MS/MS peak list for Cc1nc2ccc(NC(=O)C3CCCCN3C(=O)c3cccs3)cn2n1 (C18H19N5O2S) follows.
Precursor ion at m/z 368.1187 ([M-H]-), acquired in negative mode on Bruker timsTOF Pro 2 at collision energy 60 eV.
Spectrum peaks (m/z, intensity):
m/z 78.0215 intensité 0.06, m/z 82.9954 intensité 1.00, m/z 106.0409 intensité 0.04, m/z 132.0451 intensité 0.10, m/z 146.0597 intensité 0.03, m/z 147.0676 intensité 0.32, m/z 157.0742 intensité 0.02, m/z 173.0460 intensité 0.17, m/z 194.0635 intensité 0.03, m/z 198.0551 intensité 0.03, m/z 213.0775 intensité 0.22, m/z 241.1086 intensité 0.26
CCS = 192.7
